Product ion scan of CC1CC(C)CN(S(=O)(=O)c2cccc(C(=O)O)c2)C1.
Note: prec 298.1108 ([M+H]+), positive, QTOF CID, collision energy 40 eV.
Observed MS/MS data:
strong (>30%): 98.0968 [C6H12N+] 112.1126 [C7H14N+]
medium (5-30%): 70.0653 [C4H8N+] 121.0292 [C7H5O2+]
weak (<5%): 84.0810 [C5H10N+]
CCS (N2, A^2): 165.2
